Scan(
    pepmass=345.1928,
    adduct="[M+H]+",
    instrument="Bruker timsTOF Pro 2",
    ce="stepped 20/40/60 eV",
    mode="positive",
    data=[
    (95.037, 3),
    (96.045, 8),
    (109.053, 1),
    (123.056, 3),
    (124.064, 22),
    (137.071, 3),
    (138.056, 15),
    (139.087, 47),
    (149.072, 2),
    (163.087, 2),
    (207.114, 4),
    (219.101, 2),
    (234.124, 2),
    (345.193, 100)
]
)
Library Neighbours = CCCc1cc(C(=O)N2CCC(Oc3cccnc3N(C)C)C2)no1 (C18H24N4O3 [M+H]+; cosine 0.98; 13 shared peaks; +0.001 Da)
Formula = C18H24N4O3
Precursor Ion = C18H25N4O3+
Rdbe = 9
Groups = amide; pyridine; pyrrolidine
Smiles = CC(C)c1cc(C(=O)N2CCC(Oc3cccnc3N(C)C)C2)no1
